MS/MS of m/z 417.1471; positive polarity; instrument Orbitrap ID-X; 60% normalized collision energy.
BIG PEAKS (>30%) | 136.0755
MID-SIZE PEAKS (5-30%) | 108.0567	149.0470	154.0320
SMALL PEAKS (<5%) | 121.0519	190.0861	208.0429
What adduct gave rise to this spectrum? [M+H]+
Neutral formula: C21H24N2O5S
Give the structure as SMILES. CCOC(=O)c1cc(CC)sc1NC(=O)C1CC(=O)N(c2ccc(OC)cc2)C1
